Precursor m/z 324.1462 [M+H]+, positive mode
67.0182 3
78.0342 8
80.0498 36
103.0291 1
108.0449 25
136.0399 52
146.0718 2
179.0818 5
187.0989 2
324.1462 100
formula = C17H17N5O2
name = 2-[4-(1-methyl-2-oxo-1,2-dihydropyridine-4-carbonyl)piperazin-1-yl]pyridine-4-carbonitrile
smiles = Cn1ccc(C(=O)N2CCN(c3cc(C#N)ccn3)CC2)cc1=O
instrument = Bruker timsTOF Pro 2
collision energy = 20/40/60 eV combined
ccs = 169.9
